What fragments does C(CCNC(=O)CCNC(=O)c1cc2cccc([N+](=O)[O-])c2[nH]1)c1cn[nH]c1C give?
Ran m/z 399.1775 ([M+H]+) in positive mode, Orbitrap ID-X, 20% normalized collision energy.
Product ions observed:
strong (>30%): 140.1181 [C7H14N3+]
medium (5-30%): 260.0666 [C12H10N3O4+] 399.1772 [C19H23N6O4+] 194.1287 [C10H16N3O+] 237.1346 [C11H17N4O2+]
weak (<5%): 123.0916 [C7H11N2+] 164.1182 [C9H14N3+] 175.0503 [C9H7N2O2+] 211.1554 [C10H19N4O+] 189.0297 [C9H5N2O3+]
